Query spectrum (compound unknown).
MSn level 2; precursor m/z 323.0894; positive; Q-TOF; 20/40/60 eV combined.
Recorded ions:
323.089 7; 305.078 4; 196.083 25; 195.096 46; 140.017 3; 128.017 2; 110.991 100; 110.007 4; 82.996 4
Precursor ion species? [M+H]+. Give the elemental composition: C15H18N2O2S2. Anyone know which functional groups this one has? amide; thiophene. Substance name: N-{3-methyl-1-[(thiophen-2-yl)formamido]butan-2-yl}thiophene-2-carboxamide. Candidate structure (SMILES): CC(C)C(CNC(=O)c1cccs1)NC(=O)c1cccs1.
